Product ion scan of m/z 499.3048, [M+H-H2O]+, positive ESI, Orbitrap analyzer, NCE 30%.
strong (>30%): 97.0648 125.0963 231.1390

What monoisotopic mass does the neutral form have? 516.3087. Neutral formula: C30H44O7. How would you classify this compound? Lipids and lipid-like molecules > Prenol lipids > Triterpenoids. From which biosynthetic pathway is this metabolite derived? Terpenoids / Triterpenoids / Lanostane, Tirucallane and Euphane triterpenoids. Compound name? Ganoderic acid A. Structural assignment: CC(CC(=O)CC(C)C1CC(O)C2(C)C3=C(C(=O)CC12C)C1(C)CCC(=O)C(C)(C)C1CC3O)C(=O)O. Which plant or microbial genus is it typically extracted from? Ganoderma.
